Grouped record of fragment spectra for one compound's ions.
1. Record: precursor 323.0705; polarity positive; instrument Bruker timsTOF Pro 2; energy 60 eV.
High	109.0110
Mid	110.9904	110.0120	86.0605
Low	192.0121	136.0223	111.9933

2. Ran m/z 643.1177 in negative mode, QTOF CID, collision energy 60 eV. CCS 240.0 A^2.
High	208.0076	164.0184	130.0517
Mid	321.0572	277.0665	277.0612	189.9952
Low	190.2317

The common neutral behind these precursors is 322.0632 from 323.0705 as [M+H]+, 322.0625 from 643.1177 as [2M-H]-.
What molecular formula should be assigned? C14H14N2O5S
MS2 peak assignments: from the [M+H]+ precursor, 136.0223 C7H6NS+; 86.0605 C4H8NO+
Annotated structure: O=C(O)C1COCCN1C(=O)Cc1coc(-c2cccs2)n1
